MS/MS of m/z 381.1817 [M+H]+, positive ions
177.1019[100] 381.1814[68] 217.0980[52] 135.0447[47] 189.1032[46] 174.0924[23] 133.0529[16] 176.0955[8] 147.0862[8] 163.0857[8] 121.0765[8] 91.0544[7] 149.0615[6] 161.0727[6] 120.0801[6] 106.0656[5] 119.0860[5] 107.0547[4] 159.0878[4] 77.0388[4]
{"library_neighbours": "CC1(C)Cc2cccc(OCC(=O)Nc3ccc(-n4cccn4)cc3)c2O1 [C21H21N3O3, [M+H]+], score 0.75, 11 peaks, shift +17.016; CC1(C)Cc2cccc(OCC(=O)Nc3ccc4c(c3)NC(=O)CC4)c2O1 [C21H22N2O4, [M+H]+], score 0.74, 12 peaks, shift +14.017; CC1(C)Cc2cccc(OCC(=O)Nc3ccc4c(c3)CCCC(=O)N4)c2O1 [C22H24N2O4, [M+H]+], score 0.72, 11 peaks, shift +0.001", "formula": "C22H24N2O4", "fragments": "217.0980 C12H13N2O2+, 177.1019 C10H13N2O+, 135.0447 C8H7O2+", "smiles": "CC1(C)Cc2cccc(OCC(=O)Nc3ccc(N4CCCC4=O)cc3)c2O1", "name": "2-[(2,2-dimethyl-2,3-dihydro-1-benzofuran-7-yl)oxy]-N-[4-(2-oxopyrrolidin-1-yl)phenyl]acetamide", "instrument": "Bruker timsTOF Pro 2", "collision_energy": "stepped 20/40/60 eV", "ccs": "201.1"}
